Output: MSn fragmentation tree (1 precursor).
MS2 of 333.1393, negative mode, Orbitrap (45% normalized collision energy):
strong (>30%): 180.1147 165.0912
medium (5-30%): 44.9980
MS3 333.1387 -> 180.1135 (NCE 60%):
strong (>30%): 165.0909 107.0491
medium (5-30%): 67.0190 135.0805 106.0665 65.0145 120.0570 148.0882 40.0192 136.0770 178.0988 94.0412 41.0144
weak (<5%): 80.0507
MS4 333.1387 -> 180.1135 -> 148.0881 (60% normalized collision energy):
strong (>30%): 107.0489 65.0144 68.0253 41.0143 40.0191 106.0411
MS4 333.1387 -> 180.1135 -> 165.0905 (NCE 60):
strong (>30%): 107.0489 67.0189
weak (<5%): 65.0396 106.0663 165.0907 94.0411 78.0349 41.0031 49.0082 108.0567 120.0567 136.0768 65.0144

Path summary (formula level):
C16H21N4O2S- -(C7H7NOS)-> C9H14N3O- -(CH4O)-> C8H10N3-
C16H21N4O2S- -(C7H7NOS)-> C9H14N3O- -(CH3)-> C8H11N3O-
Determine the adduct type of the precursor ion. [M-H]-
Which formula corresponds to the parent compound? C16H22N4O2S
Annotation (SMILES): CC(NC(=O)Nc1cc(C2CCCOC2)nn1C)c1cccs1
